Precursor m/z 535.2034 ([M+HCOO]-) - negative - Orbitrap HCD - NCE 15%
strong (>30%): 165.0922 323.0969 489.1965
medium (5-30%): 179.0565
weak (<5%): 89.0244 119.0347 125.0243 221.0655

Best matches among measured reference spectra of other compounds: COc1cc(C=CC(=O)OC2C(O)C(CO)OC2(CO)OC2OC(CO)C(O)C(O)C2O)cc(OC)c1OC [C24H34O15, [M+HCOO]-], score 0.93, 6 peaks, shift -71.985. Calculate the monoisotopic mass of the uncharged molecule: 490.2050. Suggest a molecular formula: C22H34O12. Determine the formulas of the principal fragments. 489.1965 C22H33O12-; 323.0969 C12H19O10-; 179.0565 C6H11O6-; 165.0922 C10H13O2-; 119.0347 C4H7O4-. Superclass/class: Organic oxygen compounds > Organooxygen compounds > Carbohydrates and carbohydrate conjugates. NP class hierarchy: Terpenoids; Monoterpenoids; Secoiridoid monoterpenoids. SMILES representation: CC1=C(C(=O)OC2OC(COC3OC(CO)C(O)C(O)C3O)C(O)C(O)C2O)C(C)(C)CC=C1. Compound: jasminoside R.
